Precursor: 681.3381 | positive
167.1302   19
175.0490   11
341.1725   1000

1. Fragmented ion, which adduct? [2M+H]+
2. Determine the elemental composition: C17H20N6O2
3. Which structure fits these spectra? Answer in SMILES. Cc1ccc(-c2cc(C(=O)N3CCn4c(nnc4C(C)C)C3)[nH]n2)o1
4. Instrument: Bruker timsTOF Pro 2
5. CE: 40 eV
6. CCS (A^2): 270.9
